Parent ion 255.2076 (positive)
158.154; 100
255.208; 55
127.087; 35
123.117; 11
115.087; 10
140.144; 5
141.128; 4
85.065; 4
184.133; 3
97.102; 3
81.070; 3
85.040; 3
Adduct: [M+H]+
Formula: C14H26N2O2
Groups: urea
Smiles: CC(C)(C)C1OCCC1CNC(=O)NCC1CC1
Instrument: Bruker timsTOF Pro 2
Collision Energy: 20 eV
Ccs: 162.1
